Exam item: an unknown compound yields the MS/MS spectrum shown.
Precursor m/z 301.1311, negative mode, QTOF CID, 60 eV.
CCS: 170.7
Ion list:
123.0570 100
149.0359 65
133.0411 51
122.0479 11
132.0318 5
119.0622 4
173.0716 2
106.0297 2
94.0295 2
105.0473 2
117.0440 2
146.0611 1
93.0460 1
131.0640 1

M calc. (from [M-H]-): 301.1311 + 1.0073 = 302.1384 Da
33 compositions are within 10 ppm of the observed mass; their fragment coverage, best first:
C9H19N8O2P +5.0 ppm, 99%
C12H22N4O3S -9.5 ppm, 98%
C15H18N4O3 +1.6 ppm, 97%
Rather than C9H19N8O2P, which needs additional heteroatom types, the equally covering C15H18N4O3 is selected (+1.6 ppm, RDBE 9).
My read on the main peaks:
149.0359 C7H5N2O2-, loss of C8H12N2O
133.0411 C7H5N2O-, loss of C8H12N2O2
132.0318 C7H4N2O-, loss of C8H13N2O2
123.0570 C6H7N2O-, loss of C9H10N2O2
122.0479 C6H6N2O-, loss of C9H11N2O2
Which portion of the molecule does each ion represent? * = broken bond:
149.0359 *C(=O)Nc1nc(C)ccc1O
133.0411 *C(=O)Nc1nc(C)ccc1*
132.0318 *C(=O)Nc1nc(C)ccc1*
123.0570 *Nc1nc(C)ccc1O
ID: Cc1ccc(O)c(NC(=O)C2CCOC2c2ccnn2C)n1  FORMULA: C15H18N4O3
